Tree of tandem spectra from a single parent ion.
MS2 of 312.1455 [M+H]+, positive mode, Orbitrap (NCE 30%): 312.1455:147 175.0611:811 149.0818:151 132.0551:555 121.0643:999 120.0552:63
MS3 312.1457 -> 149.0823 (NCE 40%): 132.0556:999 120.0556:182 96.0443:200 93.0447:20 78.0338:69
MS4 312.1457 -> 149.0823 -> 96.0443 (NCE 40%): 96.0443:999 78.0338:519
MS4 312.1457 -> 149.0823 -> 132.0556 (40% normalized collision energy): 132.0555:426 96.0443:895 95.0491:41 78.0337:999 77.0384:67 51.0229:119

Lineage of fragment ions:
C16H18N5O2+ -(C9H9NO2)-> C7H9N4+ -(H3N)-> C7H6N3+
FORMULA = C16H17N5O2
SMILES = COc1ccc(CNC(=O)NCc2nnc3ccccn23)cc1
NAME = 1-(4-methoxybenzyl)-3-([1,2,4]triazolo[4,3-a]pyridin-3-ylmethyl)urea
